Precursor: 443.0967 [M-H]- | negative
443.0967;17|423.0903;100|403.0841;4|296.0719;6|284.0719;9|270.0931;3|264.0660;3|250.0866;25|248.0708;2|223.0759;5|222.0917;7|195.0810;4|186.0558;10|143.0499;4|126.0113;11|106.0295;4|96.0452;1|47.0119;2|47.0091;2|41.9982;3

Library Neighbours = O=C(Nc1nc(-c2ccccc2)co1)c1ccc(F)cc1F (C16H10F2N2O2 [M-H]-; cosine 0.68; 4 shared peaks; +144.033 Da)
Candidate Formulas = C12H17F4N8O4P (-1.5 ppm), C23H19ClF2N2O3 (-2.8 ppm), C17H26ClFO8S (+4.2 ppm); 172 CHNOPSFCl formulas within 5 ppm
Formula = C23H19ClF2N2O3
Class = Benzoyl derivatives
Smiles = O=C(Nc1ccc(Cl)cc1)C1CN(C(=O)c2cccc(-c3ccco3)c2)CC(F)(F)C1
Instrument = Orbitrap ID-X
Collision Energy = merged NCE 20/30/60
